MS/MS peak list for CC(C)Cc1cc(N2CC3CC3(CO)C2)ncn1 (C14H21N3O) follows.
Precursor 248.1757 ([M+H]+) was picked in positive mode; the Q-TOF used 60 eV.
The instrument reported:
Peak: 77.0392 / 31 [C6H5+]
Peak: 80.0500 / 21 [C5H6N+]
Peak: 81.0454 / 36 [C4H5N2+]
Peak: 82.0530 / 66
Peak: 93.0453 / 41 [C5H5N2+]
Peak: 94.0530 / 85 [C5H6N2+]
Peak: 107.0607 / 76
Peak: 109.0639 / 67
Peak: 121.0636 / 29
Peak: 122.0719 / 26 [C6H8N3+]
Peak: 130.0654 / 23
Peak: 133.0636 / 31
Peak: 134.0717 / 100 [C7H8N3+]
Peak: 146.0717 / 20 [C8H8N3+]
Peak: 160.0877 / 25 [C9H10N3+]
Peak: 176.1184 / 20 [C10H14N3+]
